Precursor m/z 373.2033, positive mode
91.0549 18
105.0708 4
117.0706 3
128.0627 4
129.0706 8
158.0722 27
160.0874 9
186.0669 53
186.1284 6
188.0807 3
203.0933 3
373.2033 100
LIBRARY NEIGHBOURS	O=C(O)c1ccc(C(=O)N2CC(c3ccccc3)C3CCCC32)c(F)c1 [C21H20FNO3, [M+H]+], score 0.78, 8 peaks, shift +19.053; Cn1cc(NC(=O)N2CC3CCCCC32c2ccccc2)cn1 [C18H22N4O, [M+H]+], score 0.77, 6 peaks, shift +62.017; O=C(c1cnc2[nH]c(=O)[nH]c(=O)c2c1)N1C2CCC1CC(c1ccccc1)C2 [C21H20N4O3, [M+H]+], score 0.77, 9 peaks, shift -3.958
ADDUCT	[M+H]+
CANDIDATE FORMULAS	C23H24N4O (+2.7 ppm), C17H31F3O3S (+3.8 ppm), C16H31ClF2N2O3 (-8.3 ppm); 60 CHNOPSFCl formulas within 10 ppm
FORMULA	C23H24N4O
RDBE	14
SMILES	Cc1nc(-c2ccc(C(=O)N3C4CCC3CC(c3ccccc3)C4)cc2)n[nH]1
INSTRUMENT	Bruker timsTOF Pro 2
COLLISION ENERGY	20/40/60 eV combined
CCS	199.0
